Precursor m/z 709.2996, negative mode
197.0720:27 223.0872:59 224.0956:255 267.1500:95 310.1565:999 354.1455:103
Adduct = [2M-H]-
Formula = C19H21N3O4
Fragments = 354.1455 C19H20N3O4-, 310.1565 C18H20N3O2-, 223.0872 C14H11N2O-
Groups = carboxylic acid; amide; benzene ring; pyridine
Smiles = CC(NC(=O)C(C)(C)C(=O)O)c1ccc(NC(=O)c2ccncc2)cc1
Instrument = Bruker timsTOF Pro 2
Collision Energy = 40 eV
Ccs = 257.5
